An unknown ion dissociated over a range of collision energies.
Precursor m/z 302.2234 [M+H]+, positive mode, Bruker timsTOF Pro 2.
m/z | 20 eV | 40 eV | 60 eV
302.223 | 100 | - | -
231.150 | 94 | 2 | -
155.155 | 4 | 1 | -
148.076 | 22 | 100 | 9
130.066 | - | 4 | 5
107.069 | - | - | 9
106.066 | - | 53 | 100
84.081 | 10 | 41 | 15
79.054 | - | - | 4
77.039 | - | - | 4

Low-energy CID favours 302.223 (C18H28N3O+), whereas high-energy CID favours 106.066 (C7H8N+).
FORMULA	C18H27N3O
SMILES	CC(=O)Nc1ccccc1CN1CCCC1CN1CCCC1
